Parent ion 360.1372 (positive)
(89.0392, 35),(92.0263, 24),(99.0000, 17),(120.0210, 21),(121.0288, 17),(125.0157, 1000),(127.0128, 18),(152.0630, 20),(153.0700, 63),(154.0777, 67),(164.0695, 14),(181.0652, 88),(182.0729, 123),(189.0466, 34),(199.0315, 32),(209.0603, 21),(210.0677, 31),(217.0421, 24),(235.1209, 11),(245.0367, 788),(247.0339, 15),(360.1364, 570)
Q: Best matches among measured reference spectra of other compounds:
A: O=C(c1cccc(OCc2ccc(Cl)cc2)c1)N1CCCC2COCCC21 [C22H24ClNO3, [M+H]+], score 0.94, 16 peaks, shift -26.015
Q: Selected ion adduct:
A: [M+H]+
Q: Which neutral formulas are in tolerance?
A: C10H25N5O5S2 (+0.6 ppm), C19H14FN7 (+1.3 ppm), C20H22ClNO3 (+3.1 ppm), C10H19F6N3O4 (+5.4 ppm), C20H19F2NO3 (-9.4 ppm); 83 CHNOPSFCl formulas within 10 ppm
Q: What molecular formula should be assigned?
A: C20H22ClNO3
Q: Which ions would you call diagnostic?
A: 125.0157 = chlorobenzyl
Q: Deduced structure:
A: CN(CC1CCOC1)C(=O)c1cccc(OCc2ccc(Cl)cc2)c1
Q: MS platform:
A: Bruker timsTOF Pro 2
Q: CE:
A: stepped 20/40/60 eV
Q: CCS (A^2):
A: 186.3
